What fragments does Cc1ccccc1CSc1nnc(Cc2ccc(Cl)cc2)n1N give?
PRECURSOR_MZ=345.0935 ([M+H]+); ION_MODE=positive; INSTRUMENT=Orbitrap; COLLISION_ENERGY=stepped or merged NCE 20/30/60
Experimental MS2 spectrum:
79.0539 (6) [C6H7+] 95.0488 (2) 103.0539 (4) [C8H7+] 105.0695 (100) [C8H9+] 125.0150 (2) [C7H6Cl+] 189.0353 (2) [C9H7N3S+] 241.0307 (20) [C9H10ClN4S+] 253.0307 (4) [C10H10ClN4S+] 345.0930 (43) [C17H18ClN4S+]
